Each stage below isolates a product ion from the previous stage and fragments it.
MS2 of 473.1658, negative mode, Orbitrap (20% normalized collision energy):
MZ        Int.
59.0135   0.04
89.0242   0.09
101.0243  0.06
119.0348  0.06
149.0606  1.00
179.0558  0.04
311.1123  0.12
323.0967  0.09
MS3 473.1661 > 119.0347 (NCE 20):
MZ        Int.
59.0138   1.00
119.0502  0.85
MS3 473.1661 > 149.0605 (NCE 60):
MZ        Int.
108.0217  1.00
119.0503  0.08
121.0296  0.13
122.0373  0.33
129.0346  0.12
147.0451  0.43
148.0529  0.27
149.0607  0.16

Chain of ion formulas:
C21H29O12- -(C17H22O8)-> C4H7O4-
C21H29O12- -(C12H20O10)-> C9H9O2-
1. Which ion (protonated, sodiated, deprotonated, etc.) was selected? [M-H]-
2. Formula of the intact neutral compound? C21H30O12
3. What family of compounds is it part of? Carbohydrates and carbohydrate conjugates
4. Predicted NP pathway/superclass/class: Shikimates and Phenylpropanoids > Phenylpropanoids (C6-C3) > Cinnamic acids and derivatives
5. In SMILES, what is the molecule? C=CCc1ccc(OC2OC(CO)C(O)C(O)C2O)c(OC2OC(CO)C(O)C(O)C2O)c1
6. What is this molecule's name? 3,4-Dihydroxyallylbenzene 3,4-di-O-glucoside
7. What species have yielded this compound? Piper retrofractum, Alpinia officinarum
